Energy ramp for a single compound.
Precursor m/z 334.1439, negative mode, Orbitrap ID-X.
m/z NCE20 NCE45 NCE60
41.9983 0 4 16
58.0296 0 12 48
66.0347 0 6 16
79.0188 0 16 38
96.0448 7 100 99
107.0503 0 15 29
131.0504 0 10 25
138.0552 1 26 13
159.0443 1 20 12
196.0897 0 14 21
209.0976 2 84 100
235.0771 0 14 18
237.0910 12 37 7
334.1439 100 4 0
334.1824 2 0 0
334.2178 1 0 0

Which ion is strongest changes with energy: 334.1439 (C21H20NO3-) at the low end, 209.0976 (C15H13O-) at the high end.
{"adduct": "[M-H]-", "fragments": "237.0910 C16H13O2-, 235.0771 C16H11O2-, 209.0976 C15H13O-, 196.0897 C14H12O-, 159.0443 C10H7O2-, 138.0552 C7H8NO2-, 131.0504 C9H7O-, 107.0503 C7H7O-", "formula": "C21H21NO3", "smiles": "c1ccc(C(CC(=O)NCc2ccco2)c2cc(C)ccc2O)cc1"}
